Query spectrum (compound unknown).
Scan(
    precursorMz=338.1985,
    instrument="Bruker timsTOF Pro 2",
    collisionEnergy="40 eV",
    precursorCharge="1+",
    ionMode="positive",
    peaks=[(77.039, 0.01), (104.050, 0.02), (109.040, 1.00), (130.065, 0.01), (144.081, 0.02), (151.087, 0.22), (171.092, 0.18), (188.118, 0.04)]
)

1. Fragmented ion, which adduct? [M+H]+
2. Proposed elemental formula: C19H23N5O
3. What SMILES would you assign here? Cc1c(C(=O)NCCc2cnn(-c3ccccc3)c2)cnn1C(C)C
4. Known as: 5-methyl-N-[2-(1-phenyl-1H-pyrazol-4-yl)ethyl]-1-(propan-2-yl)-1H-pyrazole-4-carboxamide
